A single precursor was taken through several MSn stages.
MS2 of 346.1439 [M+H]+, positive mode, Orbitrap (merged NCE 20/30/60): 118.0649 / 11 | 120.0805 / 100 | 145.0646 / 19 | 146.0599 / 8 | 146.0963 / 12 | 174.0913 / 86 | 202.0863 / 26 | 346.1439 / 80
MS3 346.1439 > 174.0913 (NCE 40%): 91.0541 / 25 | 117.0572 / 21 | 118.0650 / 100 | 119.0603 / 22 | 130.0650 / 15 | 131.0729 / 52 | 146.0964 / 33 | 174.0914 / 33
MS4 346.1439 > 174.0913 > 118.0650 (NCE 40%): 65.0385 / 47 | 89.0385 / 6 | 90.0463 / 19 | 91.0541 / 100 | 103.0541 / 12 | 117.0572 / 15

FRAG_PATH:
C22H20NO3+ -(C11H8O2)-> C11H12NO+ -(C3H4O)-> C8H8N+
Formula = C22H19NO3
Smiles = Cc1ccc(N2CC(C(=O)Oc3cccc4ccccc34)CC2=O)cc1
